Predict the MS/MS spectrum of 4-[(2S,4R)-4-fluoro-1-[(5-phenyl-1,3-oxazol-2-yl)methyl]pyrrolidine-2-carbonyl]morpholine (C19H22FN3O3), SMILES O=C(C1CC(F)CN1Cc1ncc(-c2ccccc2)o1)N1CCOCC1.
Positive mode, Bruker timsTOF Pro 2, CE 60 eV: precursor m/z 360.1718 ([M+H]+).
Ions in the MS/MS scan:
77.0387  113 "C6H5+"
100.0759  108 "C5H10NO+"
103.0544  999
105.0338  129 "C7H5O+"
158.0604  47 "C10H8NO+"
CCS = 186.5
